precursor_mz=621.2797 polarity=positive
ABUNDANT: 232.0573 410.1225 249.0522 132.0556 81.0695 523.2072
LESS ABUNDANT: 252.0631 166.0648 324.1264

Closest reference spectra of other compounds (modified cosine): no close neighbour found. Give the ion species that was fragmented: [M+H]+. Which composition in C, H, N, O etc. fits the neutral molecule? C33H35F3N6O3. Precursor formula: C33H36F3N6O3+. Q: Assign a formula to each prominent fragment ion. 410.1225 C21H15F3N5O+, 132.0556 C7H6N3+, 81.0695 C6H9+. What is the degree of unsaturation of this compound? 18. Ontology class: Benzimidazoles. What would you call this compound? IRAK inhibitor 4. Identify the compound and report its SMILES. CC(C)CCNC(=O)c1ccc2c(c1)nc(Nc1n[nH]c3ccc(-c4ccccc4OC(F)(F)F)cc13)n2C1CCC(O)CC1. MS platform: Orbitrap ID-X. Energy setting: NCE 60%.
